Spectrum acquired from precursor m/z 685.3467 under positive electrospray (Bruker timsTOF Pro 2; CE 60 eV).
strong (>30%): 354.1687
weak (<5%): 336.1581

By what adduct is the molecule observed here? [2M+Na]+
Formula: C19H25NO4
Total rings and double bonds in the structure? 8
